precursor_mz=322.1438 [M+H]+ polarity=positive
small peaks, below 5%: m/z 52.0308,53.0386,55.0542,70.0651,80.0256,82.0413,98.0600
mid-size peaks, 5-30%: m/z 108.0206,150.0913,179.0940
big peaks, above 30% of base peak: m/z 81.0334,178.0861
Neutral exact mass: 321.1365
Q: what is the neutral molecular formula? C20H19NO3
Identify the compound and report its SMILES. O=C(c1ccc(COc2cccc3ccccc23)o1)N1CCCC1
Instrument: Orbitrap ID-X
CE: NCE 15/20/60 merged
